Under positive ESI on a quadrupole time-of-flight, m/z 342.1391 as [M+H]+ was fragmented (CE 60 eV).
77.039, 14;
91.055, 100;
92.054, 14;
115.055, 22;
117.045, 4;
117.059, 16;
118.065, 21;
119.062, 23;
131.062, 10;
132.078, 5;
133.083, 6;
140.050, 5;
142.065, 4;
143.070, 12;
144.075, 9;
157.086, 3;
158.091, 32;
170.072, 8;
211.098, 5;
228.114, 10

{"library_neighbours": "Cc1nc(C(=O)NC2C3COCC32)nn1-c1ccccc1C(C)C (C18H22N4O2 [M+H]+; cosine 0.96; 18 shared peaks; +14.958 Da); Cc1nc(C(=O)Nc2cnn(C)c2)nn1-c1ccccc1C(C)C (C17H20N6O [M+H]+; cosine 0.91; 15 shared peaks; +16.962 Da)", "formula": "C17H19N5OS", "rdbe": "11", "smiles": "Cc1nc(C(=O)N(C)c2nccs2)nn1-c1ccccc1C(C)C", "name": "N,5-dimethyl-1-[2-(propan-2-yl)phenyl]-N-(1,3-thiazol-2-yl)-1H-1,2,4-triazole-3-carboxamide"}
